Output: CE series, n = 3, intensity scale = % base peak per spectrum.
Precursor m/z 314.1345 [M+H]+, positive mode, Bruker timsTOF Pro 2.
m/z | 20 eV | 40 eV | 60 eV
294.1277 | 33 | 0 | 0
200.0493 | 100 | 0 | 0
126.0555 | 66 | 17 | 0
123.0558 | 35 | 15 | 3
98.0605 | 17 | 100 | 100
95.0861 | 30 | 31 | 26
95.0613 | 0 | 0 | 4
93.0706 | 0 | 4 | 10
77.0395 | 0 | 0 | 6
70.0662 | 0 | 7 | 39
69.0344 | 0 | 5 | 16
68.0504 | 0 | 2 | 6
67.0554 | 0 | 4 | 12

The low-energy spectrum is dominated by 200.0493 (C7H10N3O2S+), the high-energy spectrum by 98.0605 (C5H8NO+).
1. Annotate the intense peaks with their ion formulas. 294.1277 C14H20N3O2S+, 200.0493 C7H10N3O2S+, 123.0558 C6H7N2O+, 98.0605 C5H8NO+, 95.0861 C7H11+, 70.0662 C4H8N+, 69.0344 C4H5O+, 67.0554 C5H7+
2. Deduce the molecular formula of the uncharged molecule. C14H20FN3O2S
3. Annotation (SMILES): O=C1CCCN1Cc1nnc(SCC2(F)CCCCC2)o1
